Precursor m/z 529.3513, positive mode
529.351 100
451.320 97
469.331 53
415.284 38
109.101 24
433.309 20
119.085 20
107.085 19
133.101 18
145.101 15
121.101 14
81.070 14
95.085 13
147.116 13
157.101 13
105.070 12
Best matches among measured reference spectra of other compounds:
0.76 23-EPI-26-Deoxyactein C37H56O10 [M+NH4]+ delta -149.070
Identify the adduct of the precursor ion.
[M+H]+
MONOISOTOPIC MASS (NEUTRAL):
528.3451
Chemical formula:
C32H48O6
What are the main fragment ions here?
469.331 C30H45O4+; 451.320 C30H43O3+; 433.309 C30H41O2+; 415.284 C26H39O4+; 133.101 C10H13+; 119.085 C9H11+; 109.101 C8H13+; 107.085 C8H11+
Neutral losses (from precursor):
C2H4O2 (acetic acid) to 469.331
Which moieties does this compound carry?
ester, ketone, alcohol, epoxide, steroid-type tetracycle
Annotated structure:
CC(=O)OC(CC(C)C1=C2CC(O)C3C4(C)CCC(=O)C(C)(C)C4CCC3(C)C2(C)CC1=O)C1OC1(C)C
Identify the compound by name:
Alisol C monoacetate
Which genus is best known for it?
Alisma
MS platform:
Orbitrap ID-X, MSn scans merged into one pseudo-MS2
CE:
stepped or merged NCE 20/30/40/60
